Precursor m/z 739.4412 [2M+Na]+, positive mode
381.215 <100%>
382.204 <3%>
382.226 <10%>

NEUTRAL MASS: 358.2256
FORMULA: C21H30N2O3
INSTRUMENT: Bruker timsTOF Pro 2
COLLISION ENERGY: 40 eV
CCS: 275.6
